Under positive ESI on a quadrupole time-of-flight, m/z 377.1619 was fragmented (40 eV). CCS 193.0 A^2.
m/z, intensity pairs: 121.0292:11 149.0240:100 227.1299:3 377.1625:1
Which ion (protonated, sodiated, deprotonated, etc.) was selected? [M+H]+
Report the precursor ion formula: C21H21N4O3+
Molecular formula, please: C21H20N4O3
In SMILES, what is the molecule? O=C(O)c1ccc(C(=O)N2CCC(c3nc(-c4ccccc4)n[nH]3)CC2)cc1
